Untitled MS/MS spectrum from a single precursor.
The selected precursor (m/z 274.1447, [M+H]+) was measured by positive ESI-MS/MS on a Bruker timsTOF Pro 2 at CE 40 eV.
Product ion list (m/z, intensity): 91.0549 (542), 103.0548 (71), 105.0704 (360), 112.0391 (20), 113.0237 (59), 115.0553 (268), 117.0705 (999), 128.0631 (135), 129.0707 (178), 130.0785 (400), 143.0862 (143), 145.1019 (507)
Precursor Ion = C16H20NO3+
Fragments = 145.1019 C11H13+; 143.0862 C11H11+; 130.0785 C10H10+; 129.0707 C10H9+; 117.0705 C9H9+; 115.0553 C9H7+; 105.0704 C8H9+; 91.0549 C7H7+
Formula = C16H19NO3
Groups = carboxylic acid, amide, benzene ring
Smiles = CC1(c2ccccc2)CC(NC(=O)C2CC2C(=O)O)C1
Name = 2-[(3-methyl-3-phenylcyclobutyl)carbamoyl]cyclopropane-1-carboxylic acid
